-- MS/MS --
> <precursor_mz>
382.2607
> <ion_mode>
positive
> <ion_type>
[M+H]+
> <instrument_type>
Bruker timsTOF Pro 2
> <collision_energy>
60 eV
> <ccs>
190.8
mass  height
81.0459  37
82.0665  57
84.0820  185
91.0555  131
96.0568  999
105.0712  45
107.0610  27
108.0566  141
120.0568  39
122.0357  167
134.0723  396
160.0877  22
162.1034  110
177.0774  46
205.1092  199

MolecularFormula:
C22H31N5O
Molecular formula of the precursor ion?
C22H32N5O+
Identify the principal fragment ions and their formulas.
205.1092 C10H13N4O+; 162.1034 C9H12N3+; 134.0723 C7H8N3+; 108.0566 C5H6N3+; 96.0568 C4H6N3+; 91.0555 C7H7+; 84.0820 C5H10N+; 82.0665 C5H8N+
DBE:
10
Which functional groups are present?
urea, benzene ring, piperidine
What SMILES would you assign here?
CC(C)C(CNC(=O)N1CCC(Nc2cccnn2)CC1)Cc1ccccc1
